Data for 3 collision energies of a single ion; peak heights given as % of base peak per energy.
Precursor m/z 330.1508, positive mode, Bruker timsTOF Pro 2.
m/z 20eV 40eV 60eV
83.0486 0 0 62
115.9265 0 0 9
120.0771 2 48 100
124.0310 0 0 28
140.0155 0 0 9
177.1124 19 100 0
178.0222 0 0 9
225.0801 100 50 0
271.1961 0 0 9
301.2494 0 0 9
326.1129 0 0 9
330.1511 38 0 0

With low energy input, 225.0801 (C9H16NNaO2S+) is the prominent product ion; with high energy input, 120.0771 (C6H11NNa+) is.
Adduct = [M+Na]+
Formula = C17H25NO2S
Smiles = Cc1ccccc1CS(=O)C(C)C(=O)NC1CCCCC1
